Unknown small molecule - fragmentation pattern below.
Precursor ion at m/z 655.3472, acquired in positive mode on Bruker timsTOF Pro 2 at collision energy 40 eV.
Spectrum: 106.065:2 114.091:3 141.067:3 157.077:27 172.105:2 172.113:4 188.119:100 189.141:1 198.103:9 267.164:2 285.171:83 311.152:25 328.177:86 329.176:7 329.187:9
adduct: [2M+H]+
neutral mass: 327.1695
fragments: 328.177 C17H22N5O2+, 311.152 C17H19N4O2+, 285.171 C16H21N4O+, 188.119 C11H14N3+, 157.077 C10H9N2+
formula: C17H21N5O2
rdbe: 10
groups: amide; urea; benzene ring; pyrrolidine; pyrazole
smiles: CN(Cc1cc(-c2ccccc2)[nH]n1)C(=O)C1CCCN1C(N)=O
name: (2S)-N2-methyl-N2-[(5-phenyl-1H-pyrazol-3-yl)methyl]pyrrolidine-1,2-dicarboxamide
